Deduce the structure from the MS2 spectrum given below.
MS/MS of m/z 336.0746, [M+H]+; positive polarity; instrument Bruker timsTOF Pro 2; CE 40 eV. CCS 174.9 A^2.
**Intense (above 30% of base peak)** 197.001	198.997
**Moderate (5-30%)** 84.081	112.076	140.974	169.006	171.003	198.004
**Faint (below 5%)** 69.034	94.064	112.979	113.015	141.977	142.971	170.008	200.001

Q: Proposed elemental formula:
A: C15H14ClN3O4
Q: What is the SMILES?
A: O=C(c1cc(Cl)c2c(c1)OCCO2)N1CCCC1c1ncon1
